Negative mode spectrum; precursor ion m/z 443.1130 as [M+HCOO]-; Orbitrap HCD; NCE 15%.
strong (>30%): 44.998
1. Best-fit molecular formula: C20H19ClN4O3
2. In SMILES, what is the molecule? O=C(COc1ccc(Cl)cc1)N1CC(n2cc(COc3ccccc3)nn2)C1
